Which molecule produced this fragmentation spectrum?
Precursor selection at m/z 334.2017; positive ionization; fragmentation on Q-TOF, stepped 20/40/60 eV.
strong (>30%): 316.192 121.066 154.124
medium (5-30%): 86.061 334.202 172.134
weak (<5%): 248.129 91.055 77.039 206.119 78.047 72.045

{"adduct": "[M+H]+", "formula": "C19H27NO4", "smiles": "COc1ccc(CCC(=O)N2CCOCC2C2CCCC2O)cc1"}
